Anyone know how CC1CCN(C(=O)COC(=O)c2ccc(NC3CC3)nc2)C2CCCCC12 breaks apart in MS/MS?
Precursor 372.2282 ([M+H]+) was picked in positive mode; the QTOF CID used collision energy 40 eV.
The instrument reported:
98.097:4%|133.077:5%|134.060:4%|149.108:3%|152.144:7%|161.072:100%|166.160:17%|179.082:8%|372.228:3%
CCS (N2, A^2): 203.5
